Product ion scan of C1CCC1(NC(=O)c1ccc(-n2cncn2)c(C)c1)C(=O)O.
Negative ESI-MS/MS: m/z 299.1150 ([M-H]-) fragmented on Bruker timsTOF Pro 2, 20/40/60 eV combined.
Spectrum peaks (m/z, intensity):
No. mass/charge int Ion
1 68.0246 100 C2H2N3-
2 131.0613 70
3 157.0638 78
4 158.0726 974 C9H8N3-
5 227.0940 1000 C12H11N4O-
6 255.1248 492 C14H15N4O-
7 271.0831 98 C13H11N4O3-
8 299.1150 592 C15H15N4O3-
Ion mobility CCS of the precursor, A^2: 190.5
